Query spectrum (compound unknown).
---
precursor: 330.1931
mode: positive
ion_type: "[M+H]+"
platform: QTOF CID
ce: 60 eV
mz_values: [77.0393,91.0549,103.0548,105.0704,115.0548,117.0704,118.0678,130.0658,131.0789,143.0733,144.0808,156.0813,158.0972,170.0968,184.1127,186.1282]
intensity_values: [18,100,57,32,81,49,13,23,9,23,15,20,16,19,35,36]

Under [M+H]+, neutral M equals 330.1931 - 1.0073 = 329.1858 Da.
Mass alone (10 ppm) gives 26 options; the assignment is C17H23N5O2, error +2.0 ppm, RDBE 9.
Working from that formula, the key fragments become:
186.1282 C13H16N+, loss of C4H8N4O2
184.1127 C13H14N+, loss of C4H10N4O2
143.0733 C10H9N+, loss of C7H15N4O2
130.0658 C9H8N+, loss of C8H16N4O2
117.0704 C9H9+, loss of C8H15N5O2
115.0548 C9H7+, loss of C8H17N5O2
105.0704 C8H9+, loss of C9H15N5O2
103.0548 C8H7+, loss of C9H17N5O2
91.0549 C7H7+, loss of C10H17N5O2; benzyl/tropylium
Which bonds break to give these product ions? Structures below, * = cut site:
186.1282 *C1CCCN(CC(*)c2ccccc2)C1
184.1127 *C1CCCN(CC(*)c2ccccc2)C1
105.0704 *CC(*)c1ccccc1
103.0548 *CC(*)c1ccccc1
The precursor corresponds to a C17H23N5O2 species with structure NC(=O)c1ncn(C2CCCN(CC(OC)c3ccccc3)C2)n1.
